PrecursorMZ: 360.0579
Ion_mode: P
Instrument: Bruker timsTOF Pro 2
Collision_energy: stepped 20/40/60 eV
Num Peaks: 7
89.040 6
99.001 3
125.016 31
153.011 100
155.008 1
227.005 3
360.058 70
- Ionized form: [M+H]+
- Neutral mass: 359.0495
- Precursor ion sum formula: C17H15ClN3O2S+
- Formula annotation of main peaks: 125.016 C7H6Cl+; 89.040 C7H5+
- Which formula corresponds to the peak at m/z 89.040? C7H5+
- What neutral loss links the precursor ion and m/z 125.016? C10H9N3O2S
- What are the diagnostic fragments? 125.016 = chlorobenzyl
- Determine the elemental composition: C17H14ClN3O2S
- double_bond_equivalents: 12
- What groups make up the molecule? amide; methoxy; benzene ring; aryl chloride
- Assigned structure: COc1cccc(-c2nsc(NC(=O)c3ccc(C)cc3Cl)n2)c1
